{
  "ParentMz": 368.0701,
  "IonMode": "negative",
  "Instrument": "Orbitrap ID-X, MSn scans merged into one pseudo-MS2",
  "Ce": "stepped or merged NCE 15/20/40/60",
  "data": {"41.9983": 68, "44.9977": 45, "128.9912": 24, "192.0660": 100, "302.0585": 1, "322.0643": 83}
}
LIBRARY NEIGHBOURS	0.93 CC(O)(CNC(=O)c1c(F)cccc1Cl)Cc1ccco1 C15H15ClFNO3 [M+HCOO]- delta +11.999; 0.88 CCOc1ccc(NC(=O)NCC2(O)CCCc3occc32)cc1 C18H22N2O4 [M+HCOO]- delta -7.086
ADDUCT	[M+HCOO]-
NEUTRAL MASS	323.0724
FORMULA	C16H15ClFNO3
SMILES	O=C(NCC1(O)CCCc2occc21)c1c(F)cccc1Cl
